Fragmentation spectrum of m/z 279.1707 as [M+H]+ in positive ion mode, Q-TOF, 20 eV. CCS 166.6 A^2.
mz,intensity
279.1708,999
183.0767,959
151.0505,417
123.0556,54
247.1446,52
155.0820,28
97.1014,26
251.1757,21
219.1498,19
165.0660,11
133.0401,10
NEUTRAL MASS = 278.1630
FORMULA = C15H22N2O3
PRECURSOR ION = C15H23N2O3+
FRAGMENTS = 247.1446 C14H19N2O2+, 183.0767 C8H11N2O3+, 151.0505 C7H7N2O2+, 123.0556 C6H7N2O+
GROUPS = amide; methoxy; pyridine
SMILES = COCC(=O)Nc1ncccc1OCC1CCCCC1
NAME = N-[3-(cyclohexylmethoxy)pyridin-2-yl]-2-methoxyacetamide
